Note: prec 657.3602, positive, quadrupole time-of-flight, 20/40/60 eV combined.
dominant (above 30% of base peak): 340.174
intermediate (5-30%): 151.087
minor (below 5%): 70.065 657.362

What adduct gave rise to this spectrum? [2M+Na]+
What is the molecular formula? C16H23N5O2
PRECURSOR_FORMULA: C32H46N10NaO4+
Double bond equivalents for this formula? 8
Inferred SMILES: CCc1nc(C2CCCN2C(=O)Cc2ccn(C(C)C)n2)no1
Name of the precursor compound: 1-[2-(5-ethyl-1,2,4-oxadiazol-3-yl)pyrrolidin-1-yl]-2-[1-(propan-2-yl)-1H-pyrazol-3-yl]ethan-1-one
